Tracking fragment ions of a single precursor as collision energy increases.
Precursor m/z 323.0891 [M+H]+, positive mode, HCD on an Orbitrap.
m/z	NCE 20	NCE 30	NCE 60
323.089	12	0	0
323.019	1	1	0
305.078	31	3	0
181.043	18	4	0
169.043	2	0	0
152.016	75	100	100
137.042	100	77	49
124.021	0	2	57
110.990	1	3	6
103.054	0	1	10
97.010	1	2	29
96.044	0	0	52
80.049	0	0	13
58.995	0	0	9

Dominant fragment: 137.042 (C8H9S+) at low energy, 152.016 (C7H6NOS+) at high energy.
{"fragments": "305.078 C15H17N2OS2+; 181.043 C8H9N2OS+; 152.016 C7H6NOS+; 137.042 C8H9S+; 124.021 C6H6NS+; 97.010 C5H5S+; 96.044 C5H6NO+; 80.049 C5H6N+", "formula": "C15H18N2O2S2", "smiles": "CSc1ncccc1C(=O)NCC(C)(O)Cc1ccsc1"}
